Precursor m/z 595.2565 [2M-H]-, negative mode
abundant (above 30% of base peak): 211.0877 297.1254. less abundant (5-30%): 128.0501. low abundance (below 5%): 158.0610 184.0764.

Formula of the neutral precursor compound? C17H18N2O3. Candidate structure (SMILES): C(=O)(c1ccc2ncccc2c1)N(CC(C)C(=O)O)C1CC1. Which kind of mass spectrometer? Bruker timsTOF Pro 2. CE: stepped 20/40/60 eV. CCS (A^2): 230.5.
